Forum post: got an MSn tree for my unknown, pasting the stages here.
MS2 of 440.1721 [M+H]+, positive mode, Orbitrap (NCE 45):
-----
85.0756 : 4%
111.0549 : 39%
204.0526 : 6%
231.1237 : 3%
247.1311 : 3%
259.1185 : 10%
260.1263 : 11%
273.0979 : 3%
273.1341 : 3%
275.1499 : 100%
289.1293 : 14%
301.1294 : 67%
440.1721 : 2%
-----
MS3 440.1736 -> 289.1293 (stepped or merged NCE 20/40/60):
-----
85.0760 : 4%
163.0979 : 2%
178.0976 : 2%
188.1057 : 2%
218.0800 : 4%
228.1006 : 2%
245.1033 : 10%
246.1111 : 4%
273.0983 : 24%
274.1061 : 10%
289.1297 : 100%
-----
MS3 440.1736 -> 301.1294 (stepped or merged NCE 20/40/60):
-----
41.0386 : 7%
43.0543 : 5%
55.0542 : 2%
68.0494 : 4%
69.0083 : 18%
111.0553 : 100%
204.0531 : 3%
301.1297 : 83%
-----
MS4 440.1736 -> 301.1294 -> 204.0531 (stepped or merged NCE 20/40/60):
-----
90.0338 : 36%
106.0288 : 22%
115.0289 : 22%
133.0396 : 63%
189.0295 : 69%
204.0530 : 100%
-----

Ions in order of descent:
C22H23FN5O4+ -(C8H6FNO)-> C14H17N4O3+
C22H23FN5O4+ -(C7H6FNO)-> C15H17N4O3+
Which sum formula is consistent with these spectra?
C22H22FN5O4
Predicted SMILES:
CCCc1nc2c3cc(OC)c(OC)cc3n(CC(=O)Nc3ccc(F)cc3)c(=O)n2n1
